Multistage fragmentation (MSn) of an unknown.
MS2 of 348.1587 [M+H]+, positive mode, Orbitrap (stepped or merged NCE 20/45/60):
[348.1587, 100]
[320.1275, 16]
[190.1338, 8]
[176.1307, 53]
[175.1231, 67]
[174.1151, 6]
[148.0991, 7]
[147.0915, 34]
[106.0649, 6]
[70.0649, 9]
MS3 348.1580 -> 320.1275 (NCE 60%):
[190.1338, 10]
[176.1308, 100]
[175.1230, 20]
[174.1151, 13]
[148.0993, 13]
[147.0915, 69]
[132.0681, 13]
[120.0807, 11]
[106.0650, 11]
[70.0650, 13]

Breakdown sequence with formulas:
C17H23ClN5O+ -(C2H4)-> C15H19ClN5O+
- From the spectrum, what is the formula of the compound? C17H22ClN5O
- Output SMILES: n1c(NCc2cc(C)nc(N3CCCC3)c2)ncc(Cl)c1OCC
